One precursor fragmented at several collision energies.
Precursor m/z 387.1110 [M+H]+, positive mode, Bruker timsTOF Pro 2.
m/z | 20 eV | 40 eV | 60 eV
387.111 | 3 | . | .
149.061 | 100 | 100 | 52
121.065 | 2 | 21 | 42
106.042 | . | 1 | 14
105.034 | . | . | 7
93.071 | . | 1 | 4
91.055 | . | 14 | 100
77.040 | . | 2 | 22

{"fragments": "149.061 C9H9O2+", "formula": "C16H17F3N4O2S", "smiles": "COc1cc(C(=O)N2CCN(c3nnc(C(F)(F)F)s3)CC2)ccc1C", "name": "1-(3-methoxy-4-methylbenzoyl)-4-[5-(trifluoromethyl)-1,3,4-thiadiazol-2-yl]piperazine"}
